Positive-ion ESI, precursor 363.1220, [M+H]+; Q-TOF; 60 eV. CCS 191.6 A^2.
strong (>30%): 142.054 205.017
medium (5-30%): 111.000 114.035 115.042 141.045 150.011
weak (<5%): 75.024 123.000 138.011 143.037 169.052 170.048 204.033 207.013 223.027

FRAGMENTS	205.017 C10H6ClN2O+; 204.033 C10H7ClN3+; 141.045 C9H5N2+; 111.000 C6H4Cl+
FORMULA	C17H19ClN4O3
SMILES	CC(C)NC(=O)OC1CN(C(=O)c2ccn(-c3ccccc3Cl)n2)C1
